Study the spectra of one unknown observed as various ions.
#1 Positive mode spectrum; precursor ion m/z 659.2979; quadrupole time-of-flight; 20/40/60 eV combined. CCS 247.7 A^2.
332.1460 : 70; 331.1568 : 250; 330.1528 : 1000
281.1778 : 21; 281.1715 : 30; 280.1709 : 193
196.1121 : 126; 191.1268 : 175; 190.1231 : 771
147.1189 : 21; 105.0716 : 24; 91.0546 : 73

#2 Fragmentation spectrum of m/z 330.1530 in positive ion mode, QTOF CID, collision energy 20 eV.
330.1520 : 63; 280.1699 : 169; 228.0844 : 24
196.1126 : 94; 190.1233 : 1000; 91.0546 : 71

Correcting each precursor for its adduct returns 329.1453 from 659.2979 as [2M+H]+, 329.1457 from 330.1530 as [M+H]+.
{"formula": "C19H23NO2S", "fragments": "from the [M+H]+ precursor, 190.1233 C12H16NO+, 91.0546 C7H7+", "smiles": "c1ccc(CS(=O)Cc2cccc(NC(=O)C(C)CC)c2)cc1"}
